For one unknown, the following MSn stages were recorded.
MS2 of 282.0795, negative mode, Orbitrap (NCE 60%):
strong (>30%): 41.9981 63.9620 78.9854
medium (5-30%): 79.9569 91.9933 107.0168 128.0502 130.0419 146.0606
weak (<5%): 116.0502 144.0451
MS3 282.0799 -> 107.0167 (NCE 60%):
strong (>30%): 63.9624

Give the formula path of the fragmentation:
C13H16NO4S- -(C10H9NO2)-> C3H7O2S-
adduct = [M-H]-
formula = C13H17NO4S
smiles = CC(C(=O)NC1c2ccccc2CC1O)S(C)(=O)=O
